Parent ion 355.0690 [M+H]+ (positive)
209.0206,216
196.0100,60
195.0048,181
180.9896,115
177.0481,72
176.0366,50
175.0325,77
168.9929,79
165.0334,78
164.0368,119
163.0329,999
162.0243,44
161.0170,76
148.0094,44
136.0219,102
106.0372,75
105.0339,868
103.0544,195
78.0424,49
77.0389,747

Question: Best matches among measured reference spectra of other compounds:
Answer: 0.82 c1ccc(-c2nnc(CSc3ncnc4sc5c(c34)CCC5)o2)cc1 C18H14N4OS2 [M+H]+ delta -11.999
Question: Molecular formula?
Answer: C17H14N4OS2
Question: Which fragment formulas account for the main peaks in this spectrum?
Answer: 209.0206 C9H9N2S2+, 195.0048 C8H7N2S2+, 180.9896 C7H5N2S2+, 175.0325 C9H7N2S+, 163.0329 C8H7N2S+, 162.0243 C8H6N2S+, 161.0170 C8H5N2S+, 77.0389 C6H5+
Question: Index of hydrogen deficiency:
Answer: 13
Question: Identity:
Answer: 2-[({5,6-dimethylthieno[2,3-d]pyrimidin-4-yl}sulfanyl)methyl]-5-phenyl-1,3,4-oxadiazole
Question: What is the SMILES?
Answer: c1cccc(-c2nnc(CSc3ncnc4sc(C)c(C)c34)o2)c1
Question: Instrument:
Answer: Bruker timsTOF Pro 2
Question: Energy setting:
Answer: 60 eV
Question: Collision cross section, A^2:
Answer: 183.2
